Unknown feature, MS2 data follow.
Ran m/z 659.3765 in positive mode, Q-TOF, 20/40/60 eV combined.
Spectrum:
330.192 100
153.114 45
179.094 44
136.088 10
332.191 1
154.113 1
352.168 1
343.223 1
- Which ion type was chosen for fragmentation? [2M+H]+
- State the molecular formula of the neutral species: C17H23N5O2
- Identify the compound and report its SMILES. O=C(NCc1nnc2n1CCCC2)NC(CO)Cc1ccccc1
